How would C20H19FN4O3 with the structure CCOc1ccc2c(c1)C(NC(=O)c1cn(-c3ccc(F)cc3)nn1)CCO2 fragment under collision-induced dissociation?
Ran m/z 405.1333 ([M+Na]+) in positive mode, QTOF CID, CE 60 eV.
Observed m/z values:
77.038:18[C6H5+] 91.054:37[C7H7+] 103.055:10 107.051:21 121.065:100[C8H9O+] 132.057:11 176.042:16[C6H7N3NaO2+] 177.090:11[C11H13O2+] 190.100:34 217.012:4
Ion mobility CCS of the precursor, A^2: 209.6
